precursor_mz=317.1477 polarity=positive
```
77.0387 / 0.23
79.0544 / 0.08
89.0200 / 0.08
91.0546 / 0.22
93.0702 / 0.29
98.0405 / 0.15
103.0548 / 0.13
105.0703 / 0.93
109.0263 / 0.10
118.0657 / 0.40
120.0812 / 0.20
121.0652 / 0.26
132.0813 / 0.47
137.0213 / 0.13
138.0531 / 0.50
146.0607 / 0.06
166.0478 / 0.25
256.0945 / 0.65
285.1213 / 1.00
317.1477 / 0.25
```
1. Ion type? [M+H]+
2. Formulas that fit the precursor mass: C10H25FN4O2S2 (+0.4 ppm), C11H25ClN2O6 (+1.0 ppm), C15H19F3N2O2 (+1.8 ppm), C10H26ClN4O3P (-8.5 ppm), C13H18F6N2 (+9.5 ppm); 42 CHNOPSFCl formulas within 10 ppm
3. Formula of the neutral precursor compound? C15H19F3N2O2
4. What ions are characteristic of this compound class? 91.0546 = benzyl/tropylium, 77.0387 = phenyl
5. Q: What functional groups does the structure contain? amide; methoxy; secondary amine; benzene ring; pyrrolidine; trifluoromethyl
6. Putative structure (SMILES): COCc1ccccc1CNC(=O)C1CNCC1C(F)(F)F
7. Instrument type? Bruker timsTOF Pro 2
8. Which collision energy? stepped 20/40/60 eV
9. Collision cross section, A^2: 169.7
